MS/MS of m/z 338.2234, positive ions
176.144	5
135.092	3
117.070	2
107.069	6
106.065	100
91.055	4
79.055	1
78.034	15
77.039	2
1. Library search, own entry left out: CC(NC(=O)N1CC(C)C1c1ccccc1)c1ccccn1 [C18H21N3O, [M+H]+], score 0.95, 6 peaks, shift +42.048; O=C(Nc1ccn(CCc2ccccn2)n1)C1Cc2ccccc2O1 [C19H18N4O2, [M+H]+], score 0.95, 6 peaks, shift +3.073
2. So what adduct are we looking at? [M+H]+
3. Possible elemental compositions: C13H29ClFN7 (+1.3 ppm), C21H27N3O (+2.1 ppm), C11H28FN9S (-3.3 ppm); 17 CHNOPSFCl formulas within 10 ppm
4. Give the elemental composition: C21H27N3O
5. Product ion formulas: 176.144 C12H18N+, 135.092 C8H11N2+, 106.065 C7H8N+, 91.055 C7H7+, 78.034 C5H4N+
6. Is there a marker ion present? 91.055 = benzyl/tropylium
7. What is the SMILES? CC(NCC(=O)N1CCC(Cc2ccccc2)CC1)c1ccccn1
8. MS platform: Bruker timsTOF Pro 2
9. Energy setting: 60 eV
10. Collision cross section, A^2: 190.0
